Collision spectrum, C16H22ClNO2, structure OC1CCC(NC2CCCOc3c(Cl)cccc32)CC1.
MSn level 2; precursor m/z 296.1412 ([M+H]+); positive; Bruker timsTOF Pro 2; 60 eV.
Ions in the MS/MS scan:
- dominant: 115.055 [C9H7+], 117.070 [C9H9+], 125.016 [C7H6Cl+], 131.050 [C9H7O+], 141.011 [C7H6ClO+], 145.065 [C10H9O+], 146.073
- intermediate: 77.039 [C6H5+], 81.070 [C6H9+], 89.038 [C7H5+], 91.054 [C7H7+], 103.054 [C8H7+], 127.055 [C10H7+], 129.070 [C10H9+]
- minor: 79.054 [C6H7+], 99.000 [C5H4Cl+], 105.034 [C7H5O+], 113.016 [C6H6Cl+]
CCS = 165.9
